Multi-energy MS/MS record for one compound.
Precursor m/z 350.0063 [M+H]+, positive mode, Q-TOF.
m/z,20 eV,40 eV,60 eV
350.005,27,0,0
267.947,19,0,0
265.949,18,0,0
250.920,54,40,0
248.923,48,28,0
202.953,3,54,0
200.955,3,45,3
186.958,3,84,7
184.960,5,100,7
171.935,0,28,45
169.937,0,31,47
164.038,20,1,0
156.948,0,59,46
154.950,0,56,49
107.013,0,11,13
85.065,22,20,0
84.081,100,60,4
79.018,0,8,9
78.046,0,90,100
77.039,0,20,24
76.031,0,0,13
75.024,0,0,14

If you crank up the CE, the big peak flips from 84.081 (C5H10N+) to 78.046 (C6H6+).
Fragments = 265.949 C7H9BrNO3S+; 248.923 C7H6BrO3S+; 184.960 C7H6BrO+; 169.937 C6H3BrO+; 164.038 C5H10NO3S+; 154.950 C6H4Br+; 85.065 C5H9O+; 84.081 C5H10N+
Formula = C12H16BrNO4S
Smiles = COc1ccc(S(=O)(=O)NCC2CCCO2)cc1Br
Name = 3-bromo-4-methoxy-N-[(oxolan-2-yl)methyl]benzene-1-sulfonamide
